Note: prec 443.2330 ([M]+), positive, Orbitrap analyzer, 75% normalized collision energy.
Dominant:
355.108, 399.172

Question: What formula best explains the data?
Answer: C28H31N2O3+
Question: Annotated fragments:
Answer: 399.172 C25H23N2O3+
Question: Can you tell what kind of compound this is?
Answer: 1-benzopyrans
Question: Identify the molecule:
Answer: Rhodamine B cation
Question: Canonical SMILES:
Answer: CCN(CC)c1ccc2c(-c3ccccc3C(=O)O)c3ccc(=[N+](CC)CC)cc-3oc2c1
